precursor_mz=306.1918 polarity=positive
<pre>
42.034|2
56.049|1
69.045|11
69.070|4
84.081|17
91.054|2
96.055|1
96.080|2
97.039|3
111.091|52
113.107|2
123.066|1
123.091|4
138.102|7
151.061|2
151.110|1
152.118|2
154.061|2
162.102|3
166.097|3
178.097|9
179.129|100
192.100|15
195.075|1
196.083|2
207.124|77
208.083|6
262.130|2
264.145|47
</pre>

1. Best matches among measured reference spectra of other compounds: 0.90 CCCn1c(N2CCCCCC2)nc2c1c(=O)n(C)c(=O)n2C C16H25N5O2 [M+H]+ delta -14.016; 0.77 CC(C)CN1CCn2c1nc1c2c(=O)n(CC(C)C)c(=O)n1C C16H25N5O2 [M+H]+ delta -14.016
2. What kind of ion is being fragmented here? [M+H]+
3. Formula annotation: C15H23N5O2
4. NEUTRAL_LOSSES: C3H6 (propene) to 264.145
5. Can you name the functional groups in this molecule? piperidine; imidazole; pyrimidine
6. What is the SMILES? CC(C)n1c(N2CCCCC2)nc2c1c(=O)n(C)c(=O)n2C
7. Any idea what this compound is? 7-isopropyl-1,3-dimethyl-8-(1-piperidinyl)-3,7-dihydro-1H-purine-2,6-dione
8. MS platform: Orbitrap ID-X
9. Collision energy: NCE 60
